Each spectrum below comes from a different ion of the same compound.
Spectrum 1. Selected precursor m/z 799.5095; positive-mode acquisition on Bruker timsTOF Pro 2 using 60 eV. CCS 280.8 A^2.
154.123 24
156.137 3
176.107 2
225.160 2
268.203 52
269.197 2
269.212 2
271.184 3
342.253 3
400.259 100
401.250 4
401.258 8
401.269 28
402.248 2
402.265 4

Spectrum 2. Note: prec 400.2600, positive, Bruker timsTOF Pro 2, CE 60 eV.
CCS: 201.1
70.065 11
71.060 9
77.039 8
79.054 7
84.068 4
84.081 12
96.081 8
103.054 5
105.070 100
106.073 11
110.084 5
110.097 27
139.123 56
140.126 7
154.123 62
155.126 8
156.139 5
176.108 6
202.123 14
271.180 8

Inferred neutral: 399.2511 from 799.5095 as [2M+H]+; 399.2527 from 400.2600 as [M+H]+
Neutral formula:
C23H33N3O3
Can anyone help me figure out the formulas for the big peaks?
from the [M+H]+ precursor, 202.123 C13H16NO+; 154.123 C9H16NO+; 139.123 C8H15N2+; 110.097 C7H12N+; 105.070 C8H9+
Enter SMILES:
Cc1cccc(CC(=O)N2CCN(C3CCCN(C4CCOCC4)C3=O)CC2)c1
